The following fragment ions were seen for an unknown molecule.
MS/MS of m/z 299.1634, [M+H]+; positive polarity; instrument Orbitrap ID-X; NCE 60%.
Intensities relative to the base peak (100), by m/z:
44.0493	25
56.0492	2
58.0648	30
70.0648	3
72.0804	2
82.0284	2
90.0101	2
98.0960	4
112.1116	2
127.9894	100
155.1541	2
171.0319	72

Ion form [M+H]+; neutral M computed as 299.1634 - 1.0073 = 298.1561.
Mass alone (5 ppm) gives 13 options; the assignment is C14H23ClN4O, error +0.3 ppm, RDBE 5.
Consistent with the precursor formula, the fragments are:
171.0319 C7H8ClN2O+, loss of C7H16N2
127.9894 C5H3ClNO+, loss of C9H21N3
98.0960 C6H12N+, loss of C8H12ClN3O
58.0648 C3H8N+, loss of C11H16ClN3O
44.0493 C2H6N+, loss of C12H18ClN3O
Matched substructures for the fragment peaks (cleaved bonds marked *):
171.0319 *CCNC(=O)c1cc(Cl)c[nH]1
127.9894 *C(=O)c1cc(Cl)c[nH]1
58.0648 *CCN(*)C
The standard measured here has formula C14H23ClN4O and structure CN1CCN(CCNC(=O)c2cc(Cl)c[nH]2)CC1(C)C.
